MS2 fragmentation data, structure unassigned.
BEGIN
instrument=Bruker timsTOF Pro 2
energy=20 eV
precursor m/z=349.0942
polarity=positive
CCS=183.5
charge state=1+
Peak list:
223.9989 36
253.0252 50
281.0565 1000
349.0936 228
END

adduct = [M+H]+
formula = C16H14F2N4OS
smiles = O=C(NCCCn1ccnc1)c1csc(-c2c(F)cccc2F)n1
